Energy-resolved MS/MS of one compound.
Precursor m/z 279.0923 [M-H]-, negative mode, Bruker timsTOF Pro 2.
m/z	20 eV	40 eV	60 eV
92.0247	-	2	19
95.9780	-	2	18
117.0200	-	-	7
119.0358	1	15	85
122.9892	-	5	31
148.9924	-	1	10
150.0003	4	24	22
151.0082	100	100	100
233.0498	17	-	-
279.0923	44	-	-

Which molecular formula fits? C12H16N4O2S
Structural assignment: CCOC(=O)CCC(C)Sc1nc2ncncc2[nH]1
